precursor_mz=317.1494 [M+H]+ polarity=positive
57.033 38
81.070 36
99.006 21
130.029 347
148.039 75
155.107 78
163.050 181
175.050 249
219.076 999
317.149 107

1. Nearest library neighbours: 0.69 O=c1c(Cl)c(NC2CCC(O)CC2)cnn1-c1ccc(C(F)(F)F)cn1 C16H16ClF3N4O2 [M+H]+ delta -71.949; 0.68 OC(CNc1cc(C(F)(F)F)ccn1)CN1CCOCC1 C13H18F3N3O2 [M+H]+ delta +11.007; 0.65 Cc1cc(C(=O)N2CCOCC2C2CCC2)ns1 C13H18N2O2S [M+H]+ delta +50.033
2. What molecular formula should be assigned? C17H20N2O4
3. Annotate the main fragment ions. 219.076 C11H11N2O3+; 175.050 C9H7N2O2+; 163.050 C8H7N2O2+; 155.107 C9H15O2+; 81.070 C6H9+; 57.033 C3H5O+
4. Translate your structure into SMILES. O=c1[nH]n(CC2COC3(CCCCC3)O2)c(=O)c2ccccc12
5. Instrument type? Orbitrap ID-X
6. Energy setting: merged NCE 15/20/60
